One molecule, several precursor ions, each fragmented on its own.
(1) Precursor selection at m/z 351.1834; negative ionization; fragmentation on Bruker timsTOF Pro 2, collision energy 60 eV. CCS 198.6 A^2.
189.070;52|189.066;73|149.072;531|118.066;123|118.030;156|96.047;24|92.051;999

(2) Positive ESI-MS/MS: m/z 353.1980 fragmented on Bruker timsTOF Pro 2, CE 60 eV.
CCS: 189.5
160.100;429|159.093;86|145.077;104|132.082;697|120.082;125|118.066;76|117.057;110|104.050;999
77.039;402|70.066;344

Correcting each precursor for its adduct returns 352.1907 from 351.1834 as [M-H]-, 352.1907 from 353.1980 as [M+H]+.
FORMULA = C20H24N4O2
FRAGMENTS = from the [M-H]- precursor, 189.066 C10H9N2O2-, 149.072 C8H9N2O-, 118.066 C8H8N-, 118.030 C7H4NO-, 92.051 C6H6N-
SMILES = CNC(=O)c1cccc(NC(=O)CN2CCN(c3ccccc3)CC2)c1
